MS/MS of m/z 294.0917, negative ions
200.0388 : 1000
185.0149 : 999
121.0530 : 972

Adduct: [M-H]-
Formula: C13H17N3O3S
Fragments: 200.0388 C8H10NO3S-, 185.0149 C7H7NO3S-
Smiles: COc1ccc(S(=O)(=O)NC(C)c2cc[nH]n2)c(C)c1
Instrument: Bruker timsTOF Pro 2
Collision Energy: 40 eV
Ccs: 180.2
